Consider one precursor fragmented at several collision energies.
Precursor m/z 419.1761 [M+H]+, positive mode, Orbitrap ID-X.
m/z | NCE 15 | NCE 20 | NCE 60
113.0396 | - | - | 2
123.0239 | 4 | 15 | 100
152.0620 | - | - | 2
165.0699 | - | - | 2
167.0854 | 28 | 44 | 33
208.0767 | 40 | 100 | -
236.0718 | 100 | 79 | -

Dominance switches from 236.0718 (C12H11FNO3+) to 123.0239 (C7H4FO+) across the collision energy range.
Which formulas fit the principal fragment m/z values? 236.0718 C12H11FNO3+; 208.0767 C11H11FNO2+; 167.0854 C13H11+; 123.0239 C7H4FO+. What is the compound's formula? C25H23FN2O3. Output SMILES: Fc1ccc(C(=O)N2CC(O)CC2C(=O)NCc2ccc(-c3ccccc3)cc2)cc1.
